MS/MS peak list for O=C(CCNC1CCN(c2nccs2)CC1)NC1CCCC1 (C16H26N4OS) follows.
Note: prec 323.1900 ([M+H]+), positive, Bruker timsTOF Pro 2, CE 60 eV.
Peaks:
{"ions": [[86.0065,12,"C3H4NS+"],[100.0224,4],[111.0019,5,"C4H3N2S+"],[112.0223,3,"C5H6NS+"],[113.0178,100,"C4H5N2S+"],[127.0334,20,"C5H7N2S+"],[139.0337,26,"C6H7N2S+"],[167.0648,8,"C8H11N2S+"]]}
